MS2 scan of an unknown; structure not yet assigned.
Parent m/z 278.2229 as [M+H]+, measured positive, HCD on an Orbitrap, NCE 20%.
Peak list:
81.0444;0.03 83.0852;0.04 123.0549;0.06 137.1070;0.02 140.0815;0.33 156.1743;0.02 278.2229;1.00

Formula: C16H27N3O
Smiles: CC1(C)CC(NC(=O)CCc2cn[nH]c2)CC(C)(C)C1
Name: 3-(1H-PYRAZOL-4-YL)-N-(3,3,5,5-TETRAMETHYLCYCLOHEXYL)PROPANAMIDE
